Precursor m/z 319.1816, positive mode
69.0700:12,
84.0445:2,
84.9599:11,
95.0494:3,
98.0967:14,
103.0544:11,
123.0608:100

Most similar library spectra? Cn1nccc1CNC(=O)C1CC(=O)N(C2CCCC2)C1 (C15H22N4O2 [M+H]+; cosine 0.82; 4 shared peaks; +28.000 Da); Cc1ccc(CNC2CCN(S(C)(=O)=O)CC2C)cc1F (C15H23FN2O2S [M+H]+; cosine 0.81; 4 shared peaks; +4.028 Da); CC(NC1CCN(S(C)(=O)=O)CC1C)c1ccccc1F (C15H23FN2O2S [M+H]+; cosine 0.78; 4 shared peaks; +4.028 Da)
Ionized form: [M+H]+
Computed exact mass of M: 318.1744
What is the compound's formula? C18H23FN2O2
Proposed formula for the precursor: C18H24FN2O2+
Note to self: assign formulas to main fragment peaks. 123.0608 C8H8F+, 103.0544 C8H7+, 98.0967 C6H12N+, 69.0700 C5H9+
Substructure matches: amide; lactam; benzene ring; aryl fluoride
Structure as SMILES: Cc1cccc(F)c1CNC(=O)C1CC(=O)N(C2CCCC2)C1
Instrument: Orbitrap ID-X
Energy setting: 60% (normalized)
